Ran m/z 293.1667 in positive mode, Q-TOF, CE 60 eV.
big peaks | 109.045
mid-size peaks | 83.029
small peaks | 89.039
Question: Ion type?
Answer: [M+H]+
Question: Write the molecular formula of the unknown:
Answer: C16H21FN2O2
Question: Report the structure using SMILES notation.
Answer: O=C(NC1CC1)N(Cc1cccc(F)c1)CC1CCCO1
Question: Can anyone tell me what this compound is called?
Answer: 3-cyclopropyl-1-[(3-fluorophenyl)methyl]-1-[(oxolan-2-yl)methyl]urea
